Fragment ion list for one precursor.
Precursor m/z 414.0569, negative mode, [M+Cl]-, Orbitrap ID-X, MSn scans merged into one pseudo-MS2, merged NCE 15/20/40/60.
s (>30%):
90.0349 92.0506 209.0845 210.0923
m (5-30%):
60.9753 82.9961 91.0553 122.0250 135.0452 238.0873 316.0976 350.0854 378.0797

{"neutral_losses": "ClH (hydrogen chloride) to 378.0797", "formula": "C21H17NO4S", "groups": "ester, amide, ketone, benzene ring, thiophene", "smiles": "Cc1ccc(C(=O)Nc2cccc(C(=O)OCC(=O)c3cccs3)c2)cc1"}
